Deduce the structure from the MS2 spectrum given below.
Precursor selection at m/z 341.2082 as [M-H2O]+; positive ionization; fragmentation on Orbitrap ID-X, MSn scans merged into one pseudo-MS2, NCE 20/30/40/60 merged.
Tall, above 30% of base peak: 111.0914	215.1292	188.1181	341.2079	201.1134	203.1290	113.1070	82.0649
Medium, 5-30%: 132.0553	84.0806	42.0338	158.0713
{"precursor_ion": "C20H27N3O2+", "fragments": "215.1292 C14H17NO+; 201.1134 C13H15NO+; 188.1181 C11H14N3+; 84.0806 C5H10N+; 82.0649 C5H8N+", "formula": "C20H29N3O3", "smiles": "n1cc2c(CC(C)NC(=O)OC(C)(C)C)cccc2n1C1CCCCO1"}
